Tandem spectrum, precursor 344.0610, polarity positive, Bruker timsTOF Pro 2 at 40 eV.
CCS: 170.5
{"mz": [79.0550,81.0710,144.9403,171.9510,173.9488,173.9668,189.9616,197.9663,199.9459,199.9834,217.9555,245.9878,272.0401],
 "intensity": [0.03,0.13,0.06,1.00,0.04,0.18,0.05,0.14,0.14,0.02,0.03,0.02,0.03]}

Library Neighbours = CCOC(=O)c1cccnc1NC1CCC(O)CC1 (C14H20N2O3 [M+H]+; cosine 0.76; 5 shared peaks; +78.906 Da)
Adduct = [M+H]+
Formula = C13H18BrN3O3
Smiles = CCOC(=O)c1ncc(Br)c(NC2CC(O)C2(C)C)n1
Name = ethyl 5-bromo-4-[(3-hydroxy-2,2-dimethylcyclobutyl)amino]pyrimidine-2-carboxylate
